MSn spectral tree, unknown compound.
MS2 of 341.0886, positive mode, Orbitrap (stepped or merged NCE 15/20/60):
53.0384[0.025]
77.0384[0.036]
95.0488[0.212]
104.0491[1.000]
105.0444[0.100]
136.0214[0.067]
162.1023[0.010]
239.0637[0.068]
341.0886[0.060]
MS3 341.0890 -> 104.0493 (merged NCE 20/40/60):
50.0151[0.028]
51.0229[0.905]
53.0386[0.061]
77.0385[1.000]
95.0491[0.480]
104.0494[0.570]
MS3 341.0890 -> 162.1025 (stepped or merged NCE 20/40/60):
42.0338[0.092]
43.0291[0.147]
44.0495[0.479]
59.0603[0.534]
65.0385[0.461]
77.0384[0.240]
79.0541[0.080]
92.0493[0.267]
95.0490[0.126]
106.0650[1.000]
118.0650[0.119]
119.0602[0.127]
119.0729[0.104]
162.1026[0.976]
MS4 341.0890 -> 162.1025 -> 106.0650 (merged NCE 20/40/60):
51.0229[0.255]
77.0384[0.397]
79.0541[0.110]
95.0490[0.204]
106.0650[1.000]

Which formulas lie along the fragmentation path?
C17H17N4S2+ -(C10H11N3S2)-> C7H6N+
1. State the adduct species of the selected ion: [M+H]+
2. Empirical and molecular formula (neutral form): C17H16N4S2
3. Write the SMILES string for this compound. CN(C)N=C1SC(=Nc2ccccc2)C(=Nc2ccccc2)S1
